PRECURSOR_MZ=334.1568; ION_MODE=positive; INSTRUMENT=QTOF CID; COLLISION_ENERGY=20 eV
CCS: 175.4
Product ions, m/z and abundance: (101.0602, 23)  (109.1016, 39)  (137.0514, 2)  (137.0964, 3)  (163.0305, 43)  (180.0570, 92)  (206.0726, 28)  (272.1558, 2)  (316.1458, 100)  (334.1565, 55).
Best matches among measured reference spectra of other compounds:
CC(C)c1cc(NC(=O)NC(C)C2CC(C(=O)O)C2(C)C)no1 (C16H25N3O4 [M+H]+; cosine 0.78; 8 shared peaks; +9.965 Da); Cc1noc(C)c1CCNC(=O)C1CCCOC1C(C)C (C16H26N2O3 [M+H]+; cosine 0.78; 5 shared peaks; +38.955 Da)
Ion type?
[M+H]+
Formula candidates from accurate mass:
C17H20FN3O3 (+2.0 ppm), C13H19N9S (+3.3 ppm), C11H21FN7O2P (+5.1 ppm), C9H25ClFN7OS (-5.6 ppm); 47 CHNOPSFCl formulas within 10 ppm
Proposed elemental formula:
C17H20FN3O3
Give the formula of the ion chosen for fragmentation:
C17H21FN3O3+
Write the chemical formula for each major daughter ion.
316.1458 C17H19FN3O2+, 206.0726 C10H9FN3O+, 180.0570 C8H7FN3O+, 163.0305 C8H4FN2O+, 109.1016 C8H13+, 101.0602 C5H9O2+
Assigned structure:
CC(NC(=O)c1ncc2c(F)cccn12)C1CC(C(=O)O)C1(C)C
